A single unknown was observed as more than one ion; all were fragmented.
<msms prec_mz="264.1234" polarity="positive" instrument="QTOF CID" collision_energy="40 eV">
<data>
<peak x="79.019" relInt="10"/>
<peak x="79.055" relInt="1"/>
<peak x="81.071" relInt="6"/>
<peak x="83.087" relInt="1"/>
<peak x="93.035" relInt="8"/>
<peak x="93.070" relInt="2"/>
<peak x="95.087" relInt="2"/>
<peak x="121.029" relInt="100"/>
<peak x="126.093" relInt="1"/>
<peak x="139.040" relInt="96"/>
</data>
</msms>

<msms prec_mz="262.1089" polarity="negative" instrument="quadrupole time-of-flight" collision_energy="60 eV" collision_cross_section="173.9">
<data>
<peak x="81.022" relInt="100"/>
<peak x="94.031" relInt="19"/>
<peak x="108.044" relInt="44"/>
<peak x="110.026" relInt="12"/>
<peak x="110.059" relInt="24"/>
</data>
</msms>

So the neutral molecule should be 263.1161 from 264.1234 as [M+H]+, 263.1162 from 262.1089 as [M-H]-.
Candidate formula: C14H17NO4. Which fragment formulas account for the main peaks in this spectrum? from the [M+H]+ precursor, 139.040 C7H7O3+, 121.029 C7H5O2+, 93.035 C6H5O+, 81.071 C6H9+, 79.019 C5H3O+. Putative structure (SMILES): Cc1oc(CNC(=O)C2CC=CCC2)cc1C(=O)O. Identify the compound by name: 5-{[(cyclohex-3-en-1-yl)formamido]methyl}-2-methylfuran-3-carboxylic acid.
